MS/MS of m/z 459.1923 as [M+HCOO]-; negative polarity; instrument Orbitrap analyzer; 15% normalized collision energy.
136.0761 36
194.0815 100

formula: C26H26N2O3
smiles: COc1ccc(OCC(=O)N(C)C(c2ccc(C)cc2)c2c[nH]c3ccccc23)cc1
